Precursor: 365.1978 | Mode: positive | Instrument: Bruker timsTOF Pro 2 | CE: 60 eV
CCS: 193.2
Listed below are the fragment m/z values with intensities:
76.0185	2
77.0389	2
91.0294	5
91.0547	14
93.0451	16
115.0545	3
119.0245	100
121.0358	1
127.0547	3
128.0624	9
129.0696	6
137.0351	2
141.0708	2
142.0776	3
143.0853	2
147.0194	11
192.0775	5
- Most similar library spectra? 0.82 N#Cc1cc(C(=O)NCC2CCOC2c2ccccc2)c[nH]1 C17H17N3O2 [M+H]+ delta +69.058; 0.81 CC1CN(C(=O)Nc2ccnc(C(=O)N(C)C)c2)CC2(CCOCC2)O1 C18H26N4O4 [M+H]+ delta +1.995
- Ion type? [M+H]+
- Neutral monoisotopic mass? 364.1899
- Provide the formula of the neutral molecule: C21H24N4O2
- Give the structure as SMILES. c1(NC(=O)N2CC3(CCC3)C2c2ccccc2)ccnc(C(=O)N(C)C)c1
